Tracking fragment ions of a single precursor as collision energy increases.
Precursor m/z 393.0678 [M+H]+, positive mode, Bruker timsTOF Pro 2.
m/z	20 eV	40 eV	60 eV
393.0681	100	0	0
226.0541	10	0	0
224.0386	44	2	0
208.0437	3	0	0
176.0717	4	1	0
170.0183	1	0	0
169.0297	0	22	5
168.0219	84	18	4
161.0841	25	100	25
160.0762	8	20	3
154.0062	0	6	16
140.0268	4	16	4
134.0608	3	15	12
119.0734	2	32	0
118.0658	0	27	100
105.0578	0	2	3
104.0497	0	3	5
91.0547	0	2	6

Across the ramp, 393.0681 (C18H18ClN2O4S+) is the base peak at the low end and 118.0658 (C8H8N+) at the high end.
Fragment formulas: 224.0386 C10H10NO3S+, 168.0219 C8H7ClNO+, 160.0762 C10H10NO+, 154.0062 C7H5ClNO+, 140.0268 C7H7ClN+, 134.0608 C8H8NO+, 119.0734 C8H9N+, 118.0658 C8H8N+
Molecular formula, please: C18H17ClN2O4S
Connectivity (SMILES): CC(=O)N1CCc2cc(S(=O)(=O)N3CCOc4ccc(Cl)cc43)ccc21
What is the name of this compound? 1-{5-[(6-chloro-3,4-dihydro-2H-1,4-benzoxazin-4-yl)sulfonyl]-2,3-dihydro-1H-indol-1-yl}ethan-1-one
